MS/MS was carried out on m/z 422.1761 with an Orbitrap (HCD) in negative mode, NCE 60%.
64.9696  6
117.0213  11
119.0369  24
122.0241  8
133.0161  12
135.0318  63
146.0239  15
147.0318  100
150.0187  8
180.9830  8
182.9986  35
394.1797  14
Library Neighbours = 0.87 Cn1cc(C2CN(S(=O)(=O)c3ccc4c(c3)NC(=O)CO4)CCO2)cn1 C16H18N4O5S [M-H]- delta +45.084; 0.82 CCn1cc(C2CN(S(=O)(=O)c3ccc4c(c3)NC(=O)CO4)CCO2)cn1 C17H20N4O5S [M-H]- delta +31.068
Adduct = [M-H]-
Formula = C20H29N3O5S
Fragments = 394.1797 C19H28N3O4S-; 182.9986 C7H5NO3S-; 180.9830 C7H3NO3S-; 147.0318 C8H5NO2-; 135.0318 C7H5NO2-; 133.0161 C7H3NO2-; 119.0369 C7H5NO-; 117.0213 C7H3NO-
Rdbe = 8
Smiles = CCCN(CCC)C(=O)C1CCN(S(=O)(=O)c2ccc3c(c2)NC(=O)CO3)CC1
